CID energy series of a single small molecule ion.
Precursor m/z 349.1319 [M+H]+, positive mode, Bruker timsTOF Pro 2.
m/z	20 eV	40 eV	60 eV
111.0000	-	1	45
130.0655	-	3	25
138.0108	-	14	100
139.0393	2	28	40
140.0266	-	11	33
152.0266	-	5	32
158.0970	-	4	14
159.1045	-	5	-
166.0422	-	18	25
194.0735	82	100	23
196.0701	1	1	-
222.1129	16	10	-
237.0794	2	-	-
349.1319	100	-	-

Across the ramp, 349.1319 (C18H22ClN2O3+) is the base peak at the low end and 138.0108 (C7H5ClN+) at the high end.
{"formula": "C18H21ClN2O3", "name": "N-[1-(2-chlorophenyl)piperidin-3-yl]-5-(hydroxymethyl)-3-methylfuran-2-carboxamide", "smiles": "Cc1cc(CO)oc1C(=O)NC1CCCN(c2ccccc2Cl)C1"}
